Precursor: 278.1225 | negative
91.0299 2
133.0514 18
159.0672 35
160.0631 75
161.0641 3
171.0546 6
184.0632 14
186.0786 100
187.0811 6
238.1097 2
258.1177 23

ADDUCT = [M-H]-
FORMULA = C13H15F2N5
SMILES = Nc1ccc2c(NC3CCC(F)(F)CC3)ncnc2n1
INSTRUMENT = Bruker timsTOF Pro 2
COLLISION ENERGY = 40 eV
CCS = 163.6
